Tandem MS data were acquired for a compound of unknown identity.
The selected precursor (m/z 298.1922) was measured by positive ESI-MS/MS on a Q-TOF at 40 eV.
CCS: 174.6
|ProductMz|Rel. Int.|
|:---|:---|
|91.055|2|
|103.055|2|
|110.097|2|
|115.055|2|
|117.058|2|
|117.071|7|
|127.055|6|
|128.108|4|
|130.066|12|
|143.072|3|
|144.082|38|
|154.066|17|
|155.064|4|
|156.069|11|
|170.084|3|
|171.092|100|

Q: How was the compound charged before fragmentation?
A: [M+H]+
Q: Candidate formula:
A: C18H23N3O
Q: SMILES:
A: n1cc(CN2CC(C3CCOC3)C2)c(-c2cccc(C)c2)[nH]1
